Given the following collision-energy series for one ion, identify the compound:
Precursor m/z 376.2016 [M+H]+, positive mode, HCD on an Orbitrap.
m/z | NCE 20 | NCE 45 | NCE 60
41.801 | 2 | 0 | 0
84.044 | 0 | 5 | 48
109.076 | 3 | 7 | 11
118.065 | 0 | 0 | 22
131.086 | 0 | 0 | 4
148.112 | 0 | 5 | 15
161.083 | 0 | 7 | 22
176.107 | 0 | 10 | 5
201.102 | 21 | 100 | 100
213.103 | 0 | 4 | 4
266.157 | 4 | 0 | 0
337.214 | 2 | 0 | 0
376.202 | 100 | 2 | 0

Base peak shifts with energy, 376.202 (C23H26N3O2+) first, then 201.102 (C12H13N2O+) at the top of the ramp.
Question: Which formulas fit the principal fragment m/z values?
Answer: 201.102 C12H13N2O+; 176.107 C11H14NO+; 161.083 C10H11NO+; 148.112 C10H14N+; 118.065 C8H8N+; 109.076 C6H9N2+
Question: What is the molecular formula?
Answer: C23H25N3O2
Question: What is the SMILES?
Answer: c1c(C)cc(C)c(NC(=O)COc2cc(C)nc(-c3ccc(C)cc3)n2)c1C
